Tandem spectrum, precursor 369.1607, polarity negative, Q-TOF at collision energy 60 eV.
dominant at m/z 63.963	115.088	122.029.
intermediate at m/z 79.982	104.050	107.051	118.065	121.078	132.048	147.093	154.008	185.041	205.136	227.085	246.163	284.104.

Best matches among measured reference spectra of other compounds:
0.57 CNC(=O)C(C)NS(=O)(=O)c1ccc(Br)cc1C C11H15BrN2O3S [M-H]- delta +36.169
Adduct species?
[M-H]-
From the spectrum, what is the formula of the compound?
C16H26N4O4S
Give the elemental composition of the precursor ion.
C16H25N4O4S-
Compound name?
2-(carbamoylamino)-N-({3-[(propan-2-yl)sulfamoyl]phenyl}methyl)pentanamide
Annotated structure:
CCCC(NC(N)=O)C(=O)NCc1cccc(S(=O)(=O)NC(C)C)c1
